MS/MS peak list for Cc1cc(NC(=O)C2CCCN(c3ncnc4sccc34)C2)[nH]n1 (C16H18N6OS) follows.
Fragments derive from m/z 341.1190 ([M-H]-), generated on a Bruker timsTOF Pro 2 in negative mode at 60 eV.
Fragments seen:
96.057 (55), 107.992 (8), 108.056 (6), 122.035 (5), 135.002 (5), 149.018 (100), 150.013 (57), 176.030 (52)
